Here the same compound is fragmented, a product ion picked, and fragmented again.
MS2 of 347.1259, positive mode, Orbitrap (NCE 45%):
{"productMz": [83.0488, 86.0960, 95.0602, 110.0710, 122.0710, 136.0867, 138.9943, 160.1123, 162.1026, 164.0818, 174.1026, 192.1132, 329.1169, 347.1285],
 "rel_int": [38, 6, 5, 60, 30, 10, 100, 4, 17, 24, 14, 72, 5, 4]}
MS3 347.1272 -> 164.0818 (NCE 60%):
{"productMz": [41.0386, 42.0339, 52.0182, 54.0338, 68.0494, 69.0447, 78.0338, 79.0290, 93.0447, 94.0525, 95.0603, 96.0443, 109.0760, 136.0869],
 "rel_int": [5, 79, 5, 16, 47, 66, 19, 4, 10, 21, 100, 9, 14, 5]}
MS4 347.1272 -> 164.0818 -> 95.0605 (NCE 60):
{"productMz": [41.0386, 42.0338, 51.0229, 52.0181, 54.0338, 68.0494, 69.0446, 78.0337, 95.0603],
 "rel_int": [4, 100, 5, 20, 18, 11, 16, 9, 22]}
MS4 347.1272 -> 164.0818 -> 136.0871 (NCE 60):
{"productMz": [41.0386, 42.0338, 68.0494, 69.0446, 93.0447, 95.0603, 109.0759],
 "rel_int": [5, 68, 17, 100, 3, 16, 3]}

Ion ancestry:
C17H20ClN4O2+ -(C9H10ClNO)-> C8H10N3O+ -(C3H3NO)-> C5H7N2+
C17H20ClN4O2+ -(C9H10ClNO)-> C8H10N3O+ -(CO)-> C7H10N3+
{"adduct": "[M+H]+", "formula": "C17H19ClN4O2", "smiles": "Cc1nccc(NC2COCCC2NC(=O)c2ccc(Cl)cc2)n1"}
